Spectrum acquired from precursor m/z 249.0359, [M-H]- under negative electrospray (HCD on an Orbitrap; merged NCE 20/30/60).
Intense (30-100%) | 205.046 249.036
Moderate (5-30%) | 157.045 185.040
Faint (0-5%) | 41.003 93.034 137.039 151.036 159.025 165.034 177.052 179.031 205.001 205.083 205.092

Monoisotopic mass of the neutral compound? 250.0442. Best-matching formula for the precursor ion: C13H7F2O3-. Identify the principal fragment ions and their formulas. 205.046 C12H7F2O-, 185.040 C12H6FO-, 157.045 C11H6F-, 93.034 C6H5O-. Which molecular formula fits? C13H8F2O3. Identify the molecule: diflunisal. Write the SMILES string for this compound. O=C(O)c1cc(-c2ccc(F)cc2F)ccc1O.
